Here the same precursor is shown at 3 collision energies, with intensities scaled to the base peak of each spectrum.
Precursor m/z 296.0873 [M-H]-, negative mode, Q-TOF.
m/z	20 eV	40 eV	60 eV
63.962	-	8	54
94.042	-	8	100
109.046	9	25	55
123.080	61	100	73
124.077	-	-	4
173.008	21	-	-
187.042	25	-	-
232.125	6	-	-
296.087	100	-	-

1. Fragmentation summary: 187.042 C6H9N3O2S-; 173.008 C7H6FO2S-; 109.046 C7H6F-; 63.962 O2S-
2. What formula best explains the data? C13H16FN3O2S
3. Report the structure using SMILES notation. CCCc1cc(NS(=O)(=O)Cc2cccc(F)c2)n[nH]1
